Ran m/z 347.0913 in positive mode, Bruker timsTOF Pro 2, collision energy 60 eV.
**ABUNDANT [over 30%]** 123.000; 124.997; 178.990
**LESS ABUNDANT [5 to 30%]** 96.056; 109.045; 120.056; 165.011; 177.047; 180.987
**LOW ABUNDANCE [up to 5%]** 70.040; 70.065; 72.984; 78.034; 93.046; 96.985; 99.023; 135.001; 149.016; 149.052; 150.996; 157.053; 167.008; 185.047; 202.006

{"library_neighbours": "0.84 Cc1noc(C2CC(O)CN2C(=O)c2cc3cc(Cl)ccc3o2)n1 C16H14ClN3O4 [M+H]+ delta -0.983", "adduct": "[M+H]+", "neutral_mass": "346.0833", "formula": "C16H15ClN4O3", "precursor_ion": "C16H16ClN4O3+", "fragments": "178.990 C9H4ClO2+; 123.000 C7H4Cl+; 120.056 C6H6N3+; 96.056 C4H6N3+; 78.034 C5H4N+", "rdbe": "11", "groups": "amide; methoxy; benzene ring; pyrrolidine; furan; aryl chloride", "name": "5-[(2S,4R)-1-(5-chloro-1-benzofuran-2-carbonyl)-4-methoxypyrrolidin-2-yl]-1H-1,2,4-triazole", "smiles": "COC1CC(c2ncn[nH]2)N(C(=O)c2cc3cc(Cl)ccc3o2)C1"}
